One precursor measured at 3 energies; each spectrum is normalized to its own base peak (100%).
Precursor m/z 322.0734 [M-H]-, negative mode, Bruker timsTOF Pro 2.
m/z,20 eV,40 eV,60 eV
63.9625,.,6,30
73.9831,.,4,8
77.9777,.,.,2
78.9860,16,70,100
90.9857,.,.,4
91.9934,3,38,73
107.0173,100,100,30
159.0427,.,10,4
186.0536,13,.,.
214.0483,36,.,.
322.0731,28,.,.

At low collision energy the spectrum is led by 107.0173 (C3H7O2S-); at high energy, 78.9860 (CH3O2S-) takes over.
1. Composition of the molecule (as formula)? C13H16F3NO3S
2. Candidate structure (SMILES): FC(F)(F)c1ccc(CNC(=O)C(C)S(C)(=O)=O)c(C)c1
